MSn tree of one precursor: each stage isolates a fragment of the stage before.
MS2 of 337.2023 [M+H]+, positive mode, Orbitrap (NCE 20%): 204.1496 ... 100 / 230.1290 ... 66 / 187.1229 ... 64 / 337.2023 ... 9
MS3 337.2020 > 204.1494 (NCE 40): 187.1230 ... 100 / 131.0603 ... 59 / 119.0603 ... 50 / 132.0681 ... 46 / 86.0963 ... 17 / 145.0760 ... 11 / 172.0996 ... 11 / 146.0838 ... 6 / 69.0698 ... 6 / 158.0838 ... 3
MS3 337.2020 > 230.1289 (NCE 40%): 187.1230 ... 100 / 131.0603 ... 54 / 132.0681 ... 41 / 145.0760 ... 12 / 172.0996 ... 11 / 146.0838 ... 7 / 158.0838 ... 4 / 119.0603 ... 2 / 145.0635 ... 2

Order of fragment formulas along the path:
C20H25N4O+ -(C8H7NO)-> C12H18N3+
C20H25N4O+ -(C7H9N)-> C13H16N3O+
Q: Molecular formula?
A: C20H24N4O
Q: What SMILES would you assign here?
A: CCC(C)C(NC(=O)NCc1ccccc1)c1nc2ccccc2[nH]1
